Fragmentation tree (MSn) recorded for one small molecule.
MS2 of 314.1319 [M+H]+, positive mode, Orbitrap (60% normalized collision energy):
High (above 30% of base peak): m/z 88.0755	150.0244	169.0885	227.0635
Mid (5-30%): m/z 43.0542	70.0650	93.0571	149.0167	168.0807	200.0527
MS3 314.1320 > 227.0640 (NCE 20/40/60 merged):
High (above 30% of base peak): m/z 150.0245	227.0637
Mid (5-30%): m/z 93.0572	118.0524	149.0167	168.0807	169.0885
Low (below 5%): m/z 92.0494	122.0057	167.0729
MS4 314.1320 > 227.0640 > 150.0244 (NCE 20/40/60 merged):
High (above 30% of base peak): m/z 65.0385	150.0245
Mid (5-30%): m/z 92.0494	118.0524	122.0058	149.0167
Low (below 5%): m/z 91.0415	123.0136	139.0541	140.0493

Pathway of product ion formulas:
C17H20N3OS+ -(C4H9NO)-> C13H11N2S+ -(C6H5)-> C7H6N2S+
{"formula": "C17H19N3OS", "smiles": "c1cccc(Nc2ccc(NC(=S)NC(=O)C(C)C)cc2)c1"}
